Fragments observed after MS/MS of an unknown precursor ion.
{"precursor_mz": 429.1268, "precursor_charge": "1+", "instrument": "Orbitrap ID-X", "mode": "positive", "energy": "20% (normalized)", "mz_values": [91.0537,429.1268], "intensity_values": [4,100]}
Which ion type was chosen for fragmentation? [M+H]+. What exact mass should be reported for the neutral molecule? 428.1197. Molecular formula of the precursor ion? C23H15F2N6O+. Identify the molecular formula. C23H14F2N6O. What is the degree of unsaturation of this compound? 19. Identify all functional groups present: amide, benzene ring, pyridine, aryl fluoride. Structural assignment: O=C(Nc1cccc(-c2ccc3nnc(-c4ccncc4)n3n2)c1)c1c(F)cccc1F.
